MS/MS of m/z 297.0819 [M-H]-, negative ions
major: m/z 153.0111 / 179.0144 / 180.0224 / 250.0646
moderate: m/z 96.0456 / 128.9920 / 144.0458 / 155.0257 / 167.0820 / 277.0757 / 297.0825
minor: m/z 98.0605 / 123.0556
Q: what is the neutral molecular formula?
C14H16ClFN2O2
Best-matching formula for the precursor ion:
C14H15ClFN2O2-
Deduced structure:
CC(NC(=O)C1CCCC(=O)N1)c1cccc(Cl)c1F
Which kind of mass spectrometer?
Bruker timsTOF Pro 2
Energy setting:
stepped 20/40/60 eV
CCS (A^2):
170.6
